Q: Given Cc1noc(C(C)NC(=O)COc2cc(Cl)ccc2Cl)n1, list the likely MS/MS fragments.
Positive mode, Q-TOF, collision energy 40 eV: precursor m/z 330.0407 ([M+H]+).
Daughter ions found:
intermediate (5-30%): [111.056 [C5H7N2O+],144.961 [C6H3Cl2+]]
dominant (30-100%): [111.000 [C6H4Cl+],146.977 [C6H5Cl2+],174.972 [C7H5Cl2O+]]
Ion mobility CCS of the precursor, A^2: 173.7
